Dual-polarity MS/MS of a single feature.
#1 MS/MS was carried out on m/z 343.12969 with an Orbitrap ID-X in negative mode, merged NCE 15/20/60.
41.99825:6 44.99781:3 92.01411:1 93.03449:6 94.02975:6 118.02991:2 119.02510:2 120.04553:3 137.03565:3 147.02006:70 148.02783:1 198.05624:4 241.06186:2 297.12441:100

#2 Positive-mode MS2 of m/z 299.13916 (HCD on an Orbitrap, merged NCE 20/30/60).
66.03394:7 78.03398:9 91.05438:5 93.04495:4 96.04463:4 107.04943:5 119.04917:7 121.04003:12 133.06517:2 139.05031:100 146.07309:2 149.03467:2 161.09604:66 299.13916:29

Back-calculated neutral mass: 298.1315 from 343.12969 as [M+HCOO]-, 298.1319 from 299.13916 as [M+H]+.
Formula	C17H18N2O3
Fragments	from the [M+HCOO]- precursor, 297.12441 C17H17N2O3-, 147.02006 C7H3N2O2-, 94.02975 C5H4NO-, 93.03449 C6H5O-, 41.99825 CNO-
Smiles	CC1(C)CC(NC(=O)c2cc[nH]c(=O)c2)c2ccccc2O1
